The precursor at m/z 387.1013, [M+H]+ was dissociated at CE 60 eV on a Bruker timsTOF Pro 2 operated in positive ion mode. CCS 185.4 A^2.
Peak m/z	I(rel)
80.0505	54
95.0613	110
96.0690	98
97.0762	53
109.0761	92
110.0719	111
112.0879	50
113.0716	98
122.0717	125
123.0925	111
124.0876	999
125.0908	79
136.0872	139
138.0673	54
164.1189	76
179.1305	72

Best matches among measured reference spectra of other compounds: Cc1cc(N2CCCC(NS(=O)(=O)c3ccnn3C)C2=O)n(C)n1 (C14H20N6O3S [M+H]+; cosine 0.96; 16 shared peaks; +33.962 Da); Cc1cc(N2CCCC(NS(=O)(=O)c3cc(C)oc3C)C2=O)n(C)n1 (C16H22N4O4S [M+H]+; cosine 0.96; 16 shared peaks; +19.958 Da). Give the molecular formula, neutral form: C14H19ClN6O3S. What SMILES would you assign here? Cc1cc(N2CCCC(NS(=O)(=O)c3c(Cl)cnn3C)C2=O)n(C)n1.
